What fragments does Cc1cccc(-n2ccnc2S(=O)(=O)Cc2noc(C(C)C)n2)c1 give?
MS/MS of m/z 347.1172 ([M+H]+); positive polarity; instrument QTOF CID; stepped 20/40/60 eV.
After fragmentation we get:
347.118;87 [C16H19N4O3S+] 283.156;5 277.076;8 [C12H13N4O2S+] 223.054;100 [C10H11N2O2S+] 205.044;48 [C10H9N2OS+] 196.088;5
186.103;8 177.049;22 [C9H9N2S+] 169.076;3 162.030;8 159.092;87 [C10H11N2+] 158.084;3 [C10H10N2+]
157.076;3 [C10H9N2+] 146.061;28 132.081;4 131.072;6 130.066;9 118.066;13
117.058;11 91.055;4 [C7H7+]
